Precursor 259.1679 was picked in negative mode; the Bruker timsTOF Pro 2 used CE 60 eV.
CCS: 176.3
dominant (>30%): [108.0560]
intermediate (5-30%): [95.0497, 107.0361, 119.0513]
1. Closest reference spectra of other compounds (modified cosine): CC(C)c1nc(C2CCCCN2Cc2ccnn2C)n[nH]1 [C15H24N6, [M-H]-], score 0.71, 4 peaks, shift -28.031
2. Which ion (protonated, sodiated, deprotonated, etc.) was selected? [M-H]-
3. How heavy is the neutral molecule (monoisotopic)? 260.1749
4. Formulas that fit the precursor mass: C15H23F3 (0.0 ppm), C13H20N6 (+0.9 ppm), C10H21FN6O (-3.5 ppm), C12H24N2O4 (+6.0 ppm), C17H24O2 (-9.4 ppm); 6 CHNOPSFCl formulas within 10 ppm
5. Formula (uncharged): C13H20N6
6. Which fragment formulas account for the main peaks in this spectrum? 108.0560 C5H6N3-; 107.0361 C4H3N4-; 95.0497 C4H5N3-
7. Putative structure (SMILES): Cc1nc(C2CCCCN2Cc2ccnn2C)n[nH]1
